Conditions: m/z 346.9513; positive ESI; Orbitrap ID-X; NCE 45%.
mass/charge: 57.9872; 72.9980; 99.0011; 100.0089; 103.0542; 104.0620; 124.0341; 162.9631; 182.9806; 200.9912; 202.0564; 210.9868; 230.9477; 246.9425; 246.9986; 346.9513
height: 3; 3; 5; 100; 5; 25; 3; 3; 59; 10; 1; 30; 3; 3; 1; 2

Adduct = [M+H]+
Formula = C11H11BrN2O2S2
Groups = sulfonamide, benzene ring, thiazole, aryl bromide
Smiles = Cc1cc(Br)c(C)cc1S(=O)(=O)Nc1nccs1
